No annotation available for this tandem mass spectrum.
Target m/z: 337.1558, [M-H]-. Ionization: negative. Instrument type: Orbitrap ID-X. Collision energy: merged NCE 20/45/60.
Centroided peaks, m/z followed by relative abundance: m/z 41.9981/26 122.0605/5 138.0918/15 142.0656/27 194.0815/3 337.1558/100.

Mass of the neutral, [M-H]- basis: 337.1558 + 1.0073 = 338.1631 Da
My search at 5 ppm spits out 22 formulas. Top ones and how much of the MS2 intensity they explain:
C20H22N2O3 +0.1 ppm, 100%
C13H22N8OS -1.9 ppm, 96%
C15H23ClN6O +2.6 ppm, 96%
C17H23FN2O4 -3.3 ppm, 100%
Parsimony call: C20H22N2O3 (+0.1 ppm, RDBE 11) beats C17H23FN2O4, which covers the fragments equally but needs more heteroatom kinds.
Sub-formulas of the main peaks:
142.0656 C10H8N-, loss of C10H13NO3
138.0918 C8H12NO-, loss of C12H9NO2
122.0605 C7H8NO-, loss of C13H13NO2
41.9981 CNO-, loss of C19H21NO2; cyanate
Bond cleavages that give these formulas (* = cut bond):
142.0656 *Cc1cnc2ccccc2c1
138.0918 *NC(=O)C12CCC(*)(CC1)C2
The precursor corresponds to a C20H22N2O3 species with structure O=C(O)C12CCC(C(=O)NCCc3cnc4ccccc4c3)(CC1)C2.
